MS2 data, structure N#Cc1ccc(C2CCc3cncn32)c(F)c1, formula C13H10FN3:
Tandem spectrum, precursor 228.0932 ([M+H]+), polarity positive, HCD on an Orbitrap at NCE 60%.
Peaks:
strong (>30%): 81.045
medium (5-30%): 54.034 134.040
